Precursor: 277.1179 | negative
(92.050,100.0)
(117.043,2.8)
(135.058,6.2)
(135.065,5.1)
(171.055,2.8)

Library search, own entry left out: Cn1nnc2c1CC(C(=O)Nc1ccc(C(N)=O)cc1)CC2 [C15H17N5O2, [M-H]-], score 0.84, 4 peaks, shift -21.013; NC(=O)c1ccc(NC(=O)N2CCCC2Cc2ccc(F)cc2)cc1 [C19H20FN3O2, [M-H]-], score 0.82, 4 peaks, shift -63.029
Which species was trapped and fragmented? [M-H]-
What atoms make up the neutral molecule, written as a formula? C14H18N2O4
Which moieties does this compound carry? carboxylic acid; amide; pyridine
Output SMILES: c1(C)ccncc1C(=O)NC1(CC(=O)O)CCOCC1
Instrument: Bruker timsTOF Pro 2
Collision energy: 60 eV
Collision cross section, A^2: 164.9
